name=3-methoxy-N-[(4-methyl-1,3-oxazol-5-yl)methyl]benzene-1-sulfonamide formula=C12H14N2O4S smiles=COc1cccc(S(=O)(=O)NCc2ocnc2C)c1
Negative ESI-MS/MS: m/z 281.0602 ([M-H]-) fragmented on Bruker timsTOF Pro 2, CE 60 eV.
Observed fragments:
63.9630 10
82.0300 46
92.0269 100
93.0354 50
107.0376 81
108.0218 39
109.0292 65
171.0009 30
